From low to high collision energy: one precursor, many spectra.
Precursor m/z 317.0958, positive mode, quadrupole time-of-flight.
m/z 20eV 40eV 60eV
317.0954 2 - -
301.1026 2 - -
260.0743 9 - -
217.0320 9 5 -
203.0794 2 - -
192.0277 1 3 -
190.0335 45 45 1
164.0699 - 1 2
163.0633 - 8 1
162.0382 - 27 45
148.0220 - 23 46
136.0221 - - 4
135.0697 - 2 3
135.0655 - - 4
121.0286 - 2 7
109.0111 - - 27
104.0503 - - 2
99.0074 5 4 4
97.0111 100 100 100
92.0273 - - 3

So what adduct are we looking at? [M+H]+. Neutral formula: C16H16N2O3S. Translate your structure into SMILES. O=C(c1cccc(OCc2cccs2)c1)N1CCNC(=O)C1. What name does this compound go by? 4-{3-[(thiophen-2-yl)methoxy]benzoyl}piperazin-2-one.
